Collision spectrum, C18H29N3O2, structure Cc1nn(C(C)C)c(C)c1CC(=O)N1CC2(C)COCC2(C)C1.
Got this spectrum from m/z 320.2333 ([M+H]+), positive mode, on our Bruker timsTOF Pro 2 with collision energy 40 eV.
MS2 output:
abundant, 30-100% | 109.0766 [C6H9N2+] 142.1233 [C8H16NO+]
less abundant, 5-30% | 137.0716 [C7H9N2O+] 151.1236 [C9H15N2+] 278.1870 [C15H24N3O2+] 320.2337 [C18H30N3O2+]
low abundance, 0-5% | 124.1127 [C8H14N+] 179.1188 [C10H15N2O+]
CCS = 184.0
